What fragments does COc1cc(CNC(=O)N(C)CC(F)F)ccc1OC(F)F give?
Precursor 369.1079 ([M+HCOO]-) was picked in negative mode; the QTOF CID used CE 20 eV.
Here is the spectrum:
    303.096: 100 [C13H14F3N2O3-]
    228.047: 86 [C10H8F2NO3-]
    200.052: 17 [C9H8F2NO2-]
    283.089: 8 [C13H13F2N2O3-]
    323.102: 6 [C13H15F4N2O3-]
Ion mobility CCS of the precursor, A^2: 189.4
